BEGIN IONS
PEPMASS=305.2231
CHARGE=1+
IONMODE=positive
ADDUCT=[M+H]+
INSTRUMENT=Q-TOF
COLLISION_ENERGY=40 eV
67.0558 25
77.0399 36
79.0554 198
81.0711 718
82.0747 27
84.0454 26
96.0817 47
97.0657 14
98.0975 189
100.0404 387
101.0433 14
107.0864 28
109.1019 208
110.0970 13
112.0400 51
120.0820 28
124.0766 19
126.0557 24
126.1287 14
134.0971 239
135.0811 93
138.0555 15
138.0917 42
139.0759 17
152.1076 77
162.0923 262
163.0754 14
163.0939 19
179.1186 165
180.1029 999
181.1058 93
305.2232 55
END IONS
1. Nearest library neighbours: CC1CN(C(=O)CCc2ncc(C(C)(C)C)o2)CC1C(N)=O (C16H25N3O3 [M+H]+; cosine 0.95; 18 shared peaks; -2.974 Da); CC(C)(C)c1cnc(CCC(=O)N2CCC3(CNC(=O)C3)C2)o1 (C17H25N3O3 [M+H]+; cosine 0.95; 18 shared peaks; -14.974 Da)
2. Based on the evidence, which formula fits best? C18H28N2O2
3. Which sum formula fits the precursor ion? C18H29N2O2+
4. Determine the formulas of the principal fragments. 180.1029 C10H14NO2+, 162.0923 C10H12NO+, 134.0971 C9H12N+, 109.1019 C8H13+, 81.0711 C6H9+
5. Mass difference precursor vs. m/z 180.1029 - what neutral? C8H15N
6. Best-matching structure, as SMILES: CC(C)(C)c1cnc(CCC(=O)NCC2CC3CCC2C3)o1
